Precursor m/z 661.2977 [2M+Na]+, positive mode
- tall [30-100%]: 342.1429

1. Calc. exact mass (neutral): 319.1532
2. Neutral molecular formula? C16H21N3O4
3. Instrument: Bruker timsTOF Pro 2
4. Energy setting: stepped 20/40/60 eV
5. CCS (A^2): 244.2
